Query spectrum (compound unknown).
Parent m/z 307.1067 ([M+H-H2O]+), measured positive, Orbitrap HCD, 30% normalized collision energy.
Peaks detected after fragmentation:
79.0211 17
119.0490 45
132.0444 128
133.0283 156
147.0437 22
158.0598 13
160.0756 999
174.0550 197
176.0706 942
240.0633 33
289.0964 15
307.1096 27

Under [M+H-H2O]+, neutral M equals 307.1067 + 17.0033 = 324.1100 Da.
My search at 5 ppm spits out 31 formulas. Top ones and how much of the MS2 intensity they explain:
C12H17N6O3P 0.0 ppm, 98%
C13H17ClN6O2 -0.5 ppm, 91%
C11H13FN8O3 +1.6 ppm, 97%
C18H16N2O4 -3.1 ppm, 98%
C9H18FN6O4P -3.5 ppm, 98%
Coverage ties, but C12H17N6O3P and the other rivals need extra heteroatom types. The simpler C18H16N2O4 is right (-3.1 ppm; RDBE 12).
Peak-by-peak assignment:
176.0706 C10H10NO2+, loss of C8H5NO
174.0550 C10H8NO2+, loss of C8H7NO
160.0756 C10H10NO+, loss of C8H5NO2
133.0283 C8H5O2+, loss of C10H10N2O
132.0444 C8H6NO+, loss of C10H9NO2
119.0490 C8H7O+, loss of C10H8N2O2
Formula C18H16N2O4 - structure O=C1c2ccccc2C(O)N1CCN1C(=O)c2ccccc2C1O.
